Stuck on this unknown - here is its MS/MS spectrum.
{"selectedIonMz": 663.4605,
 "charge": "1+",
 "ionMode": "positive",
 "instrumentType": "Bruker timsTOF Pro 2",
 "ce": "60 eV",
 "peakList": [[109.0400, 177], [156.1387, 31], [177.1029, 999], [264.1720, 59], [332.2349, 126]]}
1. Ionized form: [2M+H]+
2. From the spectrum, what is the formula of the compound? C19H29N3O2
3. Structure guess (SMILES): Cc1c(C(=O)N2CCC(C3CCCO3)CC2)cnn1C1CCCC1
